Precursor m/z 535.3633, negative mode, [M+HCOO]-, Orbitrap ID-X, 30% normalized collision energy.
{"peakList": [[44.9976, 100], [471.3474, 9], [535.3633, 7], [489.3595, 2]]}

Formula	C30H50O5
Rdbe	6
Class	Prenol lipids
Name	Alisol A
Smiles	CC(CC(O)C(O)C(C)(C)O)C1=C2CC(O)C3C4(C)CCC(=O)C(C)(C)C4CCC3(C)C2(C)CC1
Main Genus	Alisma
